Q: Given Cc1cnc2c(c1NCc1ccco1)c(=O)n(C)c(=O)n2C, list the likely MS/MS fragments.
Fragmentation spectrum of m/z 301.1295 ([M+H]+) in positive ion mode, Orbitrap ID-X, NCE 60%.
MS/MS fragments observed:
high [>30%]	81.0333
mid [5-30%]	53.0385 164.0817 221.1032
